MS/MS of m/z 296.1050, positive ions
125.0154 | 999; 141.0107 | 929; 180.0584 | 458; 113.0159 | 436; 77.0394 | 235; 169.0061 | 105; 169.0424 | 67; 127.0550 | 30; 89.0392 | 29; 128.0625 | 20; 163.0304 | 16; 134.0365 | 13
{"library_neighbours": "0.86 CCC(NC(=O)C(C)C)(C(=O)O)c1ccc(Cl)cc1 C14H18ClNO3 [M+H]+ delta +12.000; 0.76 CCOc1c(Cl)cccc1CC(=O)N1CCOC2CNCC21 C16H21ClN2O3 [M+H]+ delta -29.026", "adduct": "[M+H]+", "formula": "C15H18ClNO3", "fragments": "180.0584 C10H11ClN+; 169.0424 C9H10ClO+; 169.0061 C8H6ClO2+; 141.0107 C7H6ClO+; 125.0154 C7H6Cl+; 113.0159 C6H6Cl+; 77.0394 C6H5+", "smiles": "CCOC(=O)C(c1ccc(Cl)cc1)N(C(C)=O)C1CC1", "instrument": "Bruker timsTOF Pro 2", "collision_energy": "40 eV", "ccs": "241.8"}
